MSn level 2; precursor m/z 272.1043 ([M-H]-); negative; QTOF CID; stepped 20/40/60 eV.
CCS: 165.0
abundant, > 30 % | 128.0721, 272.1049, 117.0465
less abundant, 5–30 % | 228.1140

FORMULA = C14H15N3O3
SMILES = O=C(O)C1CCCN(C(=O)c2c[nH]c3ncccc23)C1
NAME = 1-{1H-pyrrolo[2,3-b]pyridine-3-carbonyl}piperidine-3-carboxylic acid
